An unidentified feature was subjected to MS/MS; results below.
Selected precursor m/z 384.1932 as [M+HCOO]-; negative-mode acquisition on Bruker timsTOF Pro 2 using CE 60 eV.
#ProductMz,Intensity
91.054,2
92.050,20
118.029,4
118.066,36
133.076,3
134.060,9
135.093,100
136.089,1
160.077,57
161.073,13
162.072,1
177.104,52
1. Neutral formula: C20H25N3O2
2. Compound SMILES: c1cccc(C(C)NC(=O)NC(C)c2cccc(NC(C)=O)c2)c1C
